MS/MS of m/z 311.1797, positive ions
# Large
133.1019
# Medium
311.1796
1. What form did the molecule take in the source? [M+H]+
2. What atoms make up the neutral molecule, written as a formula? C16H26N2O2S
3. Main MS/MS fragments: 133.1019 C10H13+
4. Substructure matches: tertiary amine, sulfonamide, benzene ring, pyrrolidine
5. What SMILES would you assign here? C1(S(=O)(=O)NCC)CCN(Cc2cc(C)c(C)cc2C)C1
6. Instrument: Bruker timsTOF Pro 2
7. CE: 20 eV
8. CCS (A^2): 176.5
